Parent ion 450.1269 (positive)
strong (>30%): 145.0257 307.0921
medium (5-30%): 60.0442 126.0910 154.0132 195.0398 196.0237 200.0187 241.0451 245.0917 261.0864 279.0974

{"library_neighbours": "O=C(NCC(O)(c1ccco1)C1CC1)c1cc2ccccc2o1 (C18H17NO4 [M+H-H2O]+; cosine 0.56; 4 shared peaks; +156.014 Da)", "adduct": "[M+H]+", "formula": "C21H18F3N3O5", "rdbe": "13", "groups": "amide; lactam; benzene ring; pyridine; aryl fluoride", "smiles": "O=C(NCc1c(F)cc(F)cc1F)c1cn2c(c(O)c1=O)C(=O)N1C3CCC(C3)OC1C2", "name": "Bictegravir", "instrument": "Orbitrap ID-X", "collision_energy": "NCE 60"}
